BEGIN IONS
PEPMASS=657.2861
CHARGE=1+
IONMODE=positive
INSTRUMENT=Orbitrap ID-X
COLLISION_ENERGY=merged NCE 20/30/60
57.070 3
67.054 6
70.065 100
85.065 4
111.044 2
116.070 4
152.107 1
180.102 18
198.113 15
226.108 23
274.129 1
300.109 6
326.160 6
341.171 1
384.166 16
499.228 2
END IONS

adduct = [M+H]+
neutral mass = 656.2793
formula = C30H44N2O14
precursor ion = C30H45N2O14+
name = amyloid P-IN-1
smiles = O(COC(=O)OC1CCOCC1)C(=O)C1CCCN1C(=O)CCCCC(=O)N1CCCC1C(=O)OCOC(=O)OC1CCOCC1
